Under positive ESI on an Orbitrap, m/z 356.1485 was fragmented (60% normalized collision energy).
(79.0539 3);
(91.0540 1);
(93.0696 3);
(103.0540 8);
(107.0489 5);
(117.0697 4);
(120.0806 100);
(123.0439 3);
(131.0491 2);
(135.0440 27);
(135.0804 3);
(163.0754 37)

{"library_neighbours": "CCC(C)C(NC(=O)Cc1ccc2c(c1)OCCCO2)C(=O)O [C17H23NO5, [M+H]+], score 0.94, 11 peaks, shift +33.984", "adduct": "[M+H]+", "neutral_mass": "355.1420", "formula": "C20H21NO5", "precursor_ion": "C20H22NO5+", "fragments": "163.0754 C10H11O2+, 135.0440 C8H7O2+, 120.0806 C8H10N+", "diagnostic_ions": "120.0806 = phenylalanine immonium, 107.0489 = hydroxybenzyl", "smiles": "c1cc2c(cc1CC(=O)NC(Cc1ccccc1)C(=O)O)OCCCO2"}
